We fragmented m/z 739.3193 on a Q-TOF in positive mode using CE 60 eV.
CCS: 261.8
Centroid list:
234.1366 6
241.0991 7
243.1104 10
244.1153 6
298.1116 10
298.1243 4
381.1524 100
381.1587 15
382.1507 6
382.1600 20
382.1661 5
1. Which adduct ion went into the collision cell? [2M+Na]+
2. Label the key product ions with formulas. 243.1104 C12H16N2NaO2+
3. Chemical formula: C18H22N4O4
4. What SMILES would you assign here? COc1ccc(C(=O)N2CCN(C(=O)NCc3cc(C)on3)CC2)cc1
